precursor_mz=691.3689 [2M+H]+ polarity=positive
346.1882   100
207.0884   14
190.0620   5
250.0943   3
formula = C17H23N5O3
groups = amide; imide; nitrile; urea
smiles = Cc1nn(CC(=O)NC(=O)NC2CCCCC2C)c(=O)c(C#N)c1C
instrument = Bruker timsTOF Pro 2
collision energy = 20 eV
ccs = 260.0
